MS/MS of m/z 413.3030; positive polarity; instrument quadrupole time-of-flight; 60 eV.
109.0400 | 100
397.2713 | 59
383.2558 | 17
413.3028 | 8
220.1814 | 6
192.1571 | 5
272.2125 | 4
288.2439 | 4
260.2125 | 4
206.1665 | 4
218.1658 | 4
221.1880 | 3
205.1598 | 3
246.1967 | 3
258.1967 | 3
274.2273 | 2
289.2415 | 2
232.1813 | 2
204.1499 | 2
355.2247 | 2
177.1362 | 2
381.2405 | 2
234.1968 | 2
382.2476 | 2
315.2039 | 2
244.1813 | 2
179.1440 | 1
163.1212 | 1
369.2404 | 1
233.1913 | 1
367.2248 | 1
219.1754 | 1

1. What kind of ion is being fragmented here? [M+H]+
2. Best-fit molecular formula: C23H36N6O
3. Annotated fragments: 397.2713 C22H33N6O+, 383.2558 C21H31N6O+, 288.2439 C18H30N3+, 272.2125 C17H26N3+, 260.2125 C16H26N3+, 220.1814 C13H22N3+, 206.1665 C12H20N3+, 109.0400 C5H5N2O+
4. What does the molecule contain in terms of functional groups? amide, piperidine, pyrazole, pyrimidine
5. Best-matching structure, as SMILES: c1(N2CCC(CNC(=O)c3cnn(C)c3)CC2)cc(C(C)(C)C)nc(C(C)(C)C)n1
